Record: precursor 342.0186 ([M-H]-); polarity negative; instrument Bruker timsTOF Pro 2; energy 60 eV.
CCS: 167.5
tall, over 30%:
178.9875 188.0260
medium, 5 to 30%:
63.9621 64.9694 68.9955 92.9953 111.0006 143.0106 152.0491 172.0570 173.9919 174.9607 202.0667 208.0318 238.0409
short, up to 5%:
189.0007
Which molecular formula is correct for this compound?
C12H13ClF3NO3S
Which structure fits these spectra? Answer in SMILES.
O=S(=O)(NCC1CCOC1)c1ccc(Cl)cc1C(F)(F)F
Compound:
4-chloro-N-[(oxolan-3-yl)methyl]-2-(trifluoromethyl)benzene-1-sulfonamide
